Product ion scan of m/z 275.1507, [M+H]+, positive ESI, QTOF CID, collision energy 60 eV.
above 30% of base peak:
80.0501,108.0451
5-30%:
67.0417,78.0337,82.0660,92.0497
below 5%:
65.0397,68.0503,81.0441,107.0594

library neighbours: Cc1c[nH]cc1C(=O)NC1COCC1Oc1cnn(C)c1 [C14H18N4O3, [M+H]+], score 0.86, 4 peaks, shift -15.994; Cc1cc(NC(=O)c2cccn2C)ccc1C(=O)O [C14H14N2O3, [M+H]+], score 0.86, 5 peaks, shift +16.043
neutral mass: 274.1430
formula: C14H18N4O2
smiles: Cc1nc(C(C)(NC(=O)c2c[nH]cc2C)C2CC2)no1
